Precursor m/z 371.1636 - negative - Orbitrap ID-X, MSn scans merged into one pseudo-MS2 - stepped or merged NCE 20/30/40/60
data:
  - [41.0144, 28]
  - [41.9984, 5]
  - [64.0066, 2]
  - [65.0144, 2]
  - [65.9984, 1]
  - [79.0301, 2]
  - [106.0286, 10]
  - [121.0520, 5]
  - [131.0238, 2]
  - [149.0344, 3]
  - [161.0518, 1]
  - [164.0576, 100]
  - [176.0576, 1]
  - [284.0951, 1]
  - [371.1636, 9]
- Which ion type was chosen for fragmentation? [M-H]-
- Which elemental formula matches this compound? C18H21FN6O2
- Which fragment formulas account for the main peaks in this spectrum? 164.0576 C6H6N5O-; 121.0520 C5H5N4-; 106.0286 C4H2N4-
- Which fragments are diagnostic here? 41.9984 = cyanate
- Give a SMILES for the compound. Cn1ncc2c(=O)[nH]c(NCC(c3ccc(F)cc3)N3CCOCC3)nc21
